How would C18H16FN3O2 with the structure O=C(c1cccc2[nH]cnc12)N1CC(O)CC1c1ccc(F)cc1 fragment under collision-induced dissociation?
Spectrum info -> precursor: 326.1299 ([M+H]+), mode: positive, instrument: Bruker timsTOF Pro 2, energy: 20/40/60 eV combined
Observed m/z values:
{"peaks": [[90.0344, 0.06], [117.0456, 0.32], [145.0406, 1.00], [163.0512, 0.02], [204.0777, 0.17], [290.1095, 0.07], [291.1006, 0.03], [308.1200, 0.18]]}
CCS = 174.4
